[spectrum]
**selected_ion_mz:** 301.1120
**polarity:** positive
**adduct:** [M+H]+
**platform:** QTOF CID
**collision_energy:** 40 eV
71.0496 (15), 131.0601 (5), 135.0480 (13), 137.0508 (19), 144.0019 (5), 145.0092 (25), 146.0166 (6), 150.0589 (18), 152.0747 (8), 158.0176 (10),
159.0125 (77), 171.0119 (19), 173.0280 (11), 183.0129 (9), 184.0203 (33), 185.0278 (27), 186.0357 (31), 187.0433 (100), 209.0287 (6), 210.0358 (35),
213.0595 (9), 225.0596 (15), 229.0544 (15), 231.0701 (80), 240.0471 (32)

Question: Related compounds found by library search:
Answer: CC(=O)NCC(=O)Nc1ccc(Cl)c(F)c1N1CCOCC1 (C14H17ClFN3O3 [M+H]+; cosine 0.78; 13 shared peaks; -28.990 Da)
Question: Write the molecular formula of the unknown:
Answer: C14H18ClFN2O2
Question: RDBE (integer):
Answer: 6
Question: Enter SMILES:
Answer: CCCC(=O)Nc1ccc(Cl)c(F)c1N1CCOCC1
